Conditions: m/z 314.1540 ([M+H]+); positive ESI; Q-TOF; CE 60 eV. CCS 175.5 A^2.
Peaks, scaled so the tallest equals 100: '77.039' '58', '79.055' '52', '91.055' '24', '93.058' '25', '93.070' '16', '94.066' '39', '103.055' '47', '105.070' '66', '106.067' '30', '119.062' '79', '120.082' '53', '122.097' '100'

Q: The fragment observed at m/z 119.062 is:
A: C7H7N2+
Q: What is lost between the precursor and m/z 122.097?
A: C6H12N2O3S
Q: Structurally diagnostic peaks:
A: 91.055 = benzyl/tropylium; 77.039 = phenyl
Q: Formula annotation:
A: C14H23N3O3S
Q: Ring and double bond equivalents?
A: 5
Q: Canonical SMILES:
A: CCc1cccc(NC(=O)CNS(=O)(=O)N(C)C(C)C)c1
